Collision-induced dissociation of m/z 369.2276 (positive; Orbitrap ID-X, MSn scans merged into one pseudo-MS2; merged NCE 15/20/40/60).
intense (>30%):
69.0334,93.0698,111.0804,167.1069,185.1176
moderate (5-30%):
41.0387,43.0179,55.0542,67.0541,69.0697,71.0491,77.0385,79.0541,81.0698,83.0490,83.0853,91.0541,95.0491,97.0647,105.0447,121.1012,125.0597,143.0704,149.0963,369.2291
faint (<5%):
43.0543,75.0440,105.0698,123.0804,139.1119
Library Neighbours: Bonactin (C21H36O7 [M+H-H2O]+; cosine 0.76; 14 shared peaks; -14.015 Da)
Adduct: [M+H-H2O]+
Neutral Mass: 386.2305
Formula: C20H34O7
Fragments: 185.1176 C10H17O3+, 167.1069 C10H15O2+, 111.0804 C7H11O+, 93.0698 C7H9+, 69.0334 C4H5O+
Rdbe: 4
Class: Dicarboxylic acids and derivatives
Smiles: CC(O)CC1CCC(C(C)C(=O)OC(C)CC2CCC(C(C)C(=O)O)O2)O1
